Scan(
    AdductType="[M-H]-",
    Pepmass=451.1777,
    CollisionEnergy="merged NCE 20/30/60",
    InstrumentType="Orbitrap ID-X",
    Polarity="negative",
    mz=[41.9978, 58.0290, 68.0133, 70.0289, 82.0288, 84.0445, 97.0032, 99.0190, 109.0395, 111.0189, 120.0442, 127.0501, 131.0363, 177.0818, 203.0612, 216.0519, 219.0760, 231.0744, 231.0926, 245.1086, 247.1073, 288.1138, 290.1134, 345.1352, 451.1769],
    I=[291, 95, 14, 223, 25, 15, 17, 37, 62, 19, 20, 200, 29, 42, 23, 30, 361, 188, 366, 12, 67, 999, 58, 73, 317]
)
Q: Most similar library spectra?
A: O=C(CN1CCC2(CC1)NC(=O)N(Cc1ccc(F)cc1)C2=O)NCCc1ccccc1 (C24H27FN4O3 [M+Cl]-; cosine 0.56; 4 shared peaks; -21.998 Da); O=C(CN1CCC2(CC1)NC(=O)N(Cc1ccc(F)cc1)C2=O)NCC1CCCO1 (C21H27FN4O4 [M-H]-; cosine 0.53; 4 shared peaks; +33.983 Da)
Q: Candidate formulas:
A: C16H30Cl2F4N6 (+1.0 ppm), C20H24N10OS (-1.2 ppm), C24H25FN4O4 (-2.2 ppm), C15H28N6O10 (-3.8 ppm), C18H29N8O2PS (-4.9 ppm); 111 CHNOPSFCl formulas within 5 ppm
Q: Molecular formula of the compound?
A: C24H25FN4O4
Q: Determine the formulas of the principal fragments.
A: 290.1134 C14H16N3O4-; 247.1073 C13H15N2O3-; 219.0760 C11H11N2O3-; 127.0501 C5H7N2O2-; 109.0395 C5H5N2O-; 70.0289 C3H4NO-; 58.0290 C2H4NO-; 41.9978 CNO-
Q: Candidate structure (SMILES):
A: COc1ccccc1CN1C(=O)NC(CCC(=O)NCCc2c[nH]c3ccc(F)cc23)C1=O
